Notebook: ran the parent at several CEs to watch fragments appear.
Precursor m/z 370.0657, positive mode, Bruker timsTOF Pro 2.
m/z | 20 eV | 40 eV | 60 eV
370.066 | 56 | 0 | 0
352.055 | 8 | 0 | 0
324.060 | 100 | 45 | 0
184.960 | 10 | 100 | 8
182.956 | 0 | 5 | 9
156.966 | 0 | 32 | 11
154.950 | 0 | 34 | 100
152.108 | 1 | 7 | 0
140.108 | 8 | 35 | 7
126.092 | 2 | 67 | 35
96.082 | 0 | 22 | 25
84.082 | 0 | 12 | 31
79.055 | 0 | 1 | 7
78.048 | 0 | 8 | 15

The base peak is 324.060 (C15H19BrNO2+) when the collision energy is low and 154.950 (C6H4Br+) when it is high.
ADDUCT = [M+H]+
FORMULA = C16H20BrNO4
SMILES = O=C(O)CCC1CCCN(C(=O)COc2ccc(Br)cc2)C1
